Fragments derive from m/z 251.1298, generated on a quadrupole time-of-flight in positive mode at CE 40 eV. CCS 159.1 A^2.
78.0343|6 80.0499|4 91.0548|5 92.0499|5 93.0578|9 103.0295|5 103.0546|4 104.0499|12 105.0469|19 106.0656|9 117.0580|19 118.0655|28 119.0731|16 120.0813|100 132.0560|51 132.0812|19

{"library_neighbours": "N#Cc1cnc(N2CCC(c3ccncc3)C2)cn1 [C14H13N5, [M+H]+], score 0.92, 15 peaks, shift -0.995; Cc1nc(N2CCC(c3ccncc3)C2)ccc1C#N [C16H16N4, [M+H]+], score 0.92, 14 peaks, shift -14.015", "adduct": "[M+H]+", "neutral_mass": "250.1218", "candidate_formulas": "C15H14N4 (+2.7 ppm), C7H15F5N4 (+3.3 ppm), C11H19FO5 (+3.5 ppm), C14H19ClN2 (-4.6 ppm), C9H16F2N4O2 (-6.4 ppm); 13 CHNOPSFCl formulas within 10 ppm", "formula": "C15H14N4", "precursor_ion": "C15H15N4+", "fragments": "132.0812 C9H10N+; 132.0560 C7H6N3+; 120.0813 C8H10N+; 118.0655 C8H8N+; 105.0469 C6H5N2+", "smiles": "N#Cc1cccnc1N1CCC(c2ccncc2)C1", "name": "2-[3-(pyridin-4-yl)pyrrolidin-1-yl]pyridine-3-carbonitrile"}
